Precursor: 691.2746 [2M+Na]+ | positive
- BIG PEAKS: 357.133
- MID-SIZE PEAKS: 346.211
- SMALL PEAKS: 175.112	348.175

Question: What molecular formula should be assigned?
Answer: C19H18N4O2
Question: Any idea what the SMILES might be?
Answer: Cc1c(C(=O)NC2CCc3c(O)cccc32)cnn1-c1ccccn1
Question: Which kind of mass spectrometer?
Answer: Bruker timsTOF Pro 2
Question: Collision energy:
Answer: stepped 20/40/60 eV
Question: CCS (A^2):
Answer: 250.9
